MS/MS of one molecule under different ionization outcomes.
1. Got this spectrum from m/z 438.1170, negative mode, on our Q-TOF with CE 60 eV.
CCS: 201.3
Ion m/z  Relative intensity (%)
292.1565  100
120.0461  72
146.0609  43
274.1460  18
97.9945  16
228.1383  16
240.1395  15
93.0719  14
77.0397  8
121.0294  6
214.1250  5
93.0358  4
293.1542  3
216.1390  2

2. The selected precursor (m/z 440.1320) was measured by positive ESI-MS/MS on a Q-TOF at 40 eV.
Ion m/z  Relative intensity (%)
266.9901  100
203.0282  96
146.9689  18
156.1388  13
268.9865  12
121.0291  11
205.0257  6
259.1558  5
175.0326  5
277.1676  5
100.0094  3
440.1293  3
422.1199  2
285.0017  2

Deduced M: 439.1243 from 438.1170 as [M-H]-, 439.1247 from 440.1320 as [M+H]+.
{"formula": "C19H25N3O5S2", "fragments": "from the [M+H]+ precursor, 203.0282 C10H7N2OS+; 156.1388 C9H18NO+; 146.9689 C3H3N2OS2+; 100.0094 C3H4N2S+", "smiles": "S(=O)(=O)(Nc1nccs1)c1ccc(C(=O)N2CCC(CCO)(CCO)CC2)cc1"}
